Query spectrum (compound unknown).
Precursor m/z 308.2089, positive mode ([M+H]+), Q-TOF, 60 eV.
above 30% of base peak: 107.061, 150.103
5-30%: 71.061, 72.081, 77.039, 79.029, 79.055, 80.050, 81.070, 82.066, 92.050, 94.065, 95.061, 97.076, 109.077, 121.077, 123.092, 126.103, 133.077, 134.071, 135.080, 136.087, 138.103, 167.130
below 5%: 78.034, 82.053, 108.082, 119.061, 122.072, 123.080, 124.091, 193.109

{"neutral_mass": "307.2008", "precursor_ion": "C15H26N5O2+", "formula": "C15H25N5O2", "rdbe": "6", "groups": "alcohol, urea, pyrimidine", "smiles": "Cc1cc(CNC(=O)NC2(CO)CCCC2)nc(N(C)C)n1", "name": "1-{[2-(dimethylamino)-6-methylpyrimidin-4-yl]methyl}-3-[1-(hydroxymethyl)cyclopentyl]urea"}
